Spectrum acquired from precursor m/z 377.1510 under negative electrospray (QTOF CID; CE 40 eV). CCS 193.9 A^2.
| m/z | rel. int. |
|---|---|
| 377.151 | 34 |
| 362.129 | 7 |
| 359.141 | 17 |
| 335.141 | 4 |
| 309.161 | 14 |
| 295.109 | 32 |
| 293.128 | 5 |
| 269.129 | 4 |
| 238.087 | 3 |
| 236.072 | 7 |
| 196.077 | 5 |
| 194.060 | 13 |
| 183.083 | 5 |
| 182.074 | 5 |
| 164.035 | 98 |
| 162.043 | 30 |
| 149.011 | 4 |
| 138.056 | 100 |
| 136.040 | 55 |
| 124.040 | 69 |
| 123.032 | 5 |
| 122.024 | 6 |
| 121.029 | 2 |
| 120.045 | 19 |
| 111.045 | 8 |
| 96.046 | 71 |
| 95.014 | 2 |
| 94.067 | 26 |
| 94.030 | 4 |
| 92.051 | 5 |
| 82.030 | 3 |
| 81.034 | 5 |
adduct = [M-H]-
formula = C22H22N2O4
smiles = c1cc(-c2ccc(CNC(=O)Cn3c(C)cc(O)cc3=O)cc2)ccc1OC
name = 2-(4-hydroxy-6-methyl-2-oxo-1,2-dihydropyridin-1-yl)-N-({4'-methoxy-[1,1'-biphenyl]-4-yl}methyl)acetamide
